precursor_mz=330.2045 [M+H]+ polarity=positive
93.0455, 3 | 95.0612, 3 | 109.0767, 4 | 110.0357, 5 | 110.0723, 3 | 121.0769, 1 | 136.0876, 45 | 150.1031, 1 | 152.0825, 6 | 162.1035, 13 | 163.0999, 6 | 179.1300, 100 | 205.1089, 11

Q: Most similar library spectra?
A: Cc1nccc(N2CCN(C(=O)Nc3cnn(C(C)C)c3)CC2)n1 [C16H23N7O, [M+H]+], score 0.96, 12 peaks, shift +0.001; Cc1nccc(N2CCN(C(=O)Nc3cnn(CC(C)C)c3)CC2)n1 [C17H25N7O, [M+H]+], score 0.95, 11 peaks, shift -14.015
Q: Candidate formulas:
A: C16H23N7O (+2.5 ppm), C18H29F2NS (-5.0 ppm), C18H32ClNS (+8.6 ppm); 23 CHNOPSFCl formulas within 10 ppm
Q: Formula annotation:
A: C16H23N7O
Q: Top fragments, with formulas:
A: 205.1089 C10H13N4O+; 179.1300 C9H15N4+; 162.1035 C9H12N3+; 152.0825 C7H10N3O+; 136.0876 C7H10N3+
Q: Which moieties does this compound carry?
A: urea, piperazine, pyrazole, pyrimidine
Q: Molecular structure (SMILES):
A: CCCn1cc(NC(=O)N2CCN(c3ccnc(C)n3)CC2)cn1
Q: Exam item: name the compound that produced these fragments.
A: 4-(2-methylpyrimidin-4-yl)-N-(1-propyl-1H-pyrazol-4-yl)piperazine-1-carboxamide
Q: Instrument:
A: Bruker timsTOF Pro 2
Q: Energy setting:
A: 40 eV
Q: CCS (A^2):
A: 179.6
